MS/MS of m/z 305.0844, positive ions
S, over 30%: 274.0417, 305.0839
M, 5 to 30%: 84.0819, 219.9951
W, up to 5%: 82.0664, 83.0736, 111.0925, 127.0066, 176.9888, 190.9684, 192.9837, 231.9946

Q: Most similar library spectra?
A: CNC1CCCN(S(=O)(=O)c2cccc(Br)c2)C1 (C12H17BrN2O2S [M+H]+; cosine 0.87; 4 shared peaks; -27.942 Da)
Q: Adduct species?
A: [M+H]+
Q: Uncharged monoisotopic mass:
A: 304.0761
Q: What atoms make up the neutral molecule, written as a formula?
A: C11H17ClN4O2S
Q: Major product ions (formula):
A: 274.0417 C10H13ClN3O2S+, 219.9951 C6H7ClN3O2S+, 84.0819 C5H10N+
Q: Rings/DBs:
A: 5
Q: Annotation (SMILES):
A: CNC1CCCN(S(=O)(=O)c2cc(Cl)cnc2N)C1
Q: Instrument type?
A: Bruker timsTOF Pro 2
Q: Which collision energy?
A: 20 eV
Q: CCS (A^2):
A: 166.7
